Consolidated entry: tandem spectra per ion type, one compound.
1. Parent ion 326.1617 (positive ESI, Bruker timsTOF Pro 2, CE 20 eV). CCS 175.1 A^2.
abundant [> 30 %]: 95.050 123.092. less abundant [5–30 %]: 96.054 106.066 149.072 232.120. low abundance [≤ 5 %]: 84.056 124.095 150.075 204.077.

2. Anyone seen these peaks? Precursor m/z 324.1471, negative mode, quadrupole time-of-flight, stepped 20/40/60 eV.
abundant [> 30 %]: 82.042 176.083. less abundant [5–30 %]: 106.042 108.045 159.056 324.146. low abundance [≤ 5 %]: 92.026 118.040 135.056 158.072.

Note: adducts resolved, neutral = 325.1544 from 326.1617 as [M+H]+; 325.1544 from 324.1471 as [M-H]-.
1. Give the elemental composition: C17H19N5O2
2. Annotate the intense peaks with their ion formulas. from the [M+H]+ precursor, 232.120 C11H14N5O+, 149.072 C8H9N2O+, 123.092 C7H11N2+, 106.066 C7H8N+, 95.050 C6H7O+
3. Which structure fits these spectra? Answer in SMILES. Cc1ccc(Cn2nccc2NC(=O)NC(C)c2ccccn2)o1
4. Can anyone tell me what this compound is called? 3-{1-[(5-methylfuran-2-yl)methyl]-1H-pyrazol-5-yl}-1-[1-(pyridin-2-yl)ethyl]urea
